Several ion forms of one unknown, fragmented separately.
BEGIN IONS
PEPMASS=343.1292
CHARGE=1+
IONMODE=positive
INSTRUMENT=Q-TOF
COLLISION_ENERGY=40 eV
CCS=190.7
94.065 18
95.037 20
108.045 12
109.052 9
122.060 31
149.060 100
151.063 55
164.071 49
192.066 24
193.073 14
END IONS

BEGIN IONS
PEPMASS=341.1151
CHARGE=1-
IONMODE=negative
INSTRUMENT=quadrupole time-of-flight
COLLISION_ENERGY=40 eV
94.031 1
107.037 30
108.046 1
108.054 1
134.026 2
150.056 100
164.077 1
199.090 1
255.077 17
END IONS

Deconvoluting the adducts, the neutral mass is 342.1219 from 343.1292 as [M+H]+; 342.1224 from 341.1151 as [M-H]-.
Formula	C18H18N2O5
Fragments	from the [M-H]- precursor, 255.077 C14H11N2O3-, 150.056 C8H8NO2-, 107.037 C6H5NO-
Name	N-(2,3-dihydro-1,4-benzodioxin-6-yl)-2-(4-acetamidophenoxy)acetamide
Smiles	CC(=O)Nc1ccc(OCC(=O)Nc2ccc3c(c2)OCCO3)cc1
